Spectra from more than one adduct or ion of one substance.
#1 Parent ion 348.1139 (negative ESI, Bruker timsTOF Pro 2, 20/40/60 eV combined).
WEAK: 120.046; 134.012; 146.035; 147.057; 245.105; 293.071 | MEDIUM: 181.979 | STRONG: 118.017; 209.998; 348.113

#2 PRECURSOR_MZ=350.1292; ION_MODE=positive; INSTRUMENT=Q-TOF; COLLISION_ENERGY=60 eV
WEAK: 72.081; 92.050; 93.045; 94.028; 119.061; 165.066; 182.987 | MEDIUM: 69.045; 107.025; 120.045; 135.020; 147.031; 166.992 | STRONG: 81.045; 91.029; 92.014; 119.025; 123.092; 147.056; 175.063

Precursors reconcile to 349.1212 from 348.1139 as [M-H]-, 349.1219 from 350.1292 as [M+H]+.
FORMULA: C15H19N5O3S
FRAGMENTS: from the [M-H]- precursor, 209.998 C7H4N3O3S-
SMILES: CCc1noc2ncc(S(=O)(=O)NCC(C)Cn3cccn3)cc12
